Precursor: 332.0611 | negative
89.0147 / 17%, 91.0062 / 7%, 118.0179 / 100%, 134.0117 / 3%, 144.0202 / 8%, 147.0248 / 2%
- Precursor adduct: [M-H]-
- What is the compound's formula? C16H13ClFN3O2
- Exercise: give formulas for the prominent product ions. 144.0202 C7H2N3O-, 89.0147 C5HN2-
- Assigned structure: Cc1noc2ncc(C(=O)NC(C)c3ccc(F)c(Cl)c3)cc12
- Which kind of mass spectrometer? Bruker timsTOF Pro 2
- Which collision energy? 60 eV
- CCS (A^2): 178.8
